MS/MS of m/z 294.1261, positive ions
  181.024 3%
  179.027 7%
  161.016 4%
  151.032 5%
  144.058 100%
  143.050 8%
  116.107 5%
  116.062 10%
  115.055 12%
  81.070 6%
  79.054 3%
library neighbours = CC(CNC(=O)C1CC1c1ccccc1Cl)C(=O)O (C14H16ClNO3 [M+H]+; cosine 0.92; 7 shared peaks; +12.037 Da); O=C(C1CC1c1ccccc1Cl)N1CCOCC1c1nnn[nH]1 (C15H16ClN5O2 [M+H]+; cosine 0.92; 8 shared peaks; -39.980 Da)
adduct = [M+H]+
formula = C16H20ClNO2
smiles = O=C(NCCC1CCCO1)C1CC1c1ccc(Cl)cc1
instrument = Bruker timsTOF Pro 2
collision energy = 40 eV
ccs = 174.7
